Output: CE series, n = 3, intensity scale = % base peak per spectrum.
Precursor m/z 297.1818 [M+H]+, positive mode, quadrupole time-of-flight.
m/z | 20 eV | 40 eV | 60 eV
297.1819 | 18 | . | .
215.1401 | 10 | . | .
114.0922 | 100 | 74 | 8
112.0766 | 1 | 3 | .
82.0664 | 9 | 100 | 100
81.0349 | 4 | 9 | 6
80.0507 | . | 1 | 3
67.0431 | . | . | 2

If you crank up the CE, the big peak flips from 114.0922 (C6H12NO+) to 82.0664 (C5H8N+).
Fragments: 114.0922 C6H12NO+, 82.0664 C5H8N+
Formula: C15H24N2O4
Smiles: COCCN(Cc1ccco1)C(=O)C1CC(OC)CN1C
